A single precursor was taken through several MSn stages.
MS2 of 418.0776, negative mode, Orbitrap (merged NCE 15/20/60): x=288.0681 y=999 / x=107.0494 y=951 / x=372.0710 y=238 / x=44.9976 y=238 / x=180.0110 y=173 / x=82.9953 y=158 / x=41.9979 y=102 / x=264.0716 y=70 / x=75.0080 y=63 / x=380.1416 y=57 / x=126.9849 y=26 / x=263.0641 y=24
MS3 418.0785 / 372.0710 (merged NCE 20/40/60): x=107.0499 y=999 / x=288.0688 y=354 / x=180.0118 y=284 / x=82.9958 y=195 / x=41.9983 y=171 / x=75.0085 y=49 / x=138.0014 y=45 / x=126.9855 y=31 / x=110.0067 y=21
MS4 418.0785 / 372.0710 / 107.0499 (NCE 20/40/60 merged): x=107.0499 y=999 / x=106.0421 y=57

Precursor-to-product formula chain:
C20H20NO5S2-, minus CH2O2 gives C19H18NO3S2-, minus C12H11NO2S2 gives C7H7O-
{"adduct": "[M+HCOO]-", "formula": "C19H19NO3S2", "smiles": "Cc1ccccc1OCC(=O)NCC(O)(c1cccs1)c1cccs1"}
